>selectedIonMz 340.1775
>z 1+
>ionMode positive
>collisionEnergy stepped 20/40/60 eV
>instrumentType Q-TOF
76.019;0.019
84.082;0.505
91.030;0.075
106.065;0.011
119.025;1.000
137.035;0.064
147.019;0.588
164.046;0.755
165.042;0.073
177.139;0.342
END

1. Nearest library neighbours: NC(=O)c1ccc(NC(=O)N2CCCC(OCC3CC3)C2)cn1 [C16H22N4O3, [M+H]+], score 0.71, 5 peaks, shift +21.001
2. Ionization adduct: [M+H]+
3. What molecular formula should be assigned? C18H21N5O2
4. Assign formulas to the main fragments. 177.139 C11H17N2+; 164.046 C7H6N3O2+; 147.019 C7H3N2O2+; 119.025 C6H3N2O+; 84.082 C5H10N+
5. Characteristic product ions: 84.082 = tetrahydropyridinium (piperidine type)
6. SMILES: N(C(=O)N1CCCC(Nc2ccccc2)C1)c1ccc(C(N)=O)nc1
